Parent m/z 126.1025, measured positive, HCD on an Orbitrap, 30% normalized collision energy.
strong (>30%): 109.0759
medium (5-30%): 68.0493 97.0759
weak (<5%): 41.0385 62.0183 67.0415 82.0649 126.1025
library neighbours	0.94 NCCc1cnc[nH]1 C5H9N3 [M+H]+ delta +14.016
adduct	[M+H]+
neutral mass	125.0953
formula	C6H11N3
precursor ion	C6H12N3+
class	Organic nitrogen compounds > Organonitrogen compounds > Amines
np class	Alkaloids; Histidine alkaloids; Imidazole alkaloids
name	1-Methylhistamine
smiles	n1cn(C)cc1CCN
reported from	Homo sapiens
